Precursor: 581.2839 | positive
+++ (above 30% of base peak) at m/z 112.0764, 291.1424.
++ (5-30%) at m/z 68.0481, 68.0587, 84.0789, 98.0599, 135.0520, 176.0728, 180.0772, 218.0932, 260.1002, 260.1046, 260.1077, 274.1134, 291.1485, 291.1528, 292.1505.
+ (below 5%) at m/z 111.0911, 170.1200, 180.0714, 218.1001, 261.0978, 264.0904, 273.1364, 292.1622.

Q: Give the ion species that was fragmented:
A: [2M+H]+
Q: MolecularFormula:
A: C14H18N4O3
Q: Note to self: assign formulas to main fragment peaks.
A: 218.0932 C11H12N3O2+; 180.0772 C8H10N3O2+; 112.0764 C6H10NO+
Q: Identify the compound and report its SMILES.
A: [nH]1c(C2CC2)nc(C(=O)NCC2CCC(=O)N2C)cc1=O
Q: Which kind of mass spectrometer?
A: Bruker timsTOF Pro 2
Q: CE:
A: 60 eV
Q: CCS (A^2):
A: 232.8
